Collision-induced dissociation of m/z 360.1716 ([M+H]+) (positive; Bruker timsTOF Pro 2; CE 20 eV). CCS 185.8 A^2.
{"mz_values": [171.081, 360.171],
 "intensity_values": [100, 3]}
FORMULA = C22H21N3O2
SMILES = COc1ccc2cc(CN(C)Cc3cc(=O)n4ccccc4n3)ccc2c1
